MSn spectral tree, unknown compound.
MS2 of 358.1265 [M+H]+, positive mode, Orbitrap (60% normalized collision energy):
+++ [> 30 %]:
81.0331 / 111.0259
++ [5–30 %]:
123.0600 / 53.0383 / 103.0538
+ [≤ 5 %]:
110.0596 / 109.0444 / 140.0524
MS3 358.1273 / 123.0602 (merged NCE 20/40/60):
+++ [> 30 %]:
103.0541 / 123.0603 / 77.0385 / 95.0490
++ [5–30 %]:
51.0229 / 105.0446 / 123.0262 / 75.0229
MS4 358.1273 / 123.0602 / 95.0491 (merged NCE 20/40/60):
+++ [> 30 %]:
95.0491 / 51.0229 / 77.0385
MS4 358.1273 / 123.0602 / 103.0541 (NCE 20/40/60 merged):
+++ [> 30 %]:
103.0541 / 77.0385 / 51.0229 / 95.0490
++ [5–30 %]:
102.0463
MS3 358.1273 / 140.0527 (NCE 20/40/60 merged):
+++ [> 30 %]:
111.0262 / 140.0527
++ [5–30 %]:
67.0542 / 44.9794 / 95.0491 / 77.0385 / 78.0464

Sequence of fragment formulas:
C20H21FNO2S+, minus C12H13NO2S gives C8H8F+, minus FH gives C8H7+
C20H21FNO2S+, minus C13H11FO2 gives C7H10NS+
{"formula": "C20H20FNO2S", "smiles": "O=C(CCc1ccccc1F)N(CCc1cccs1)Cc1ccoc1"}
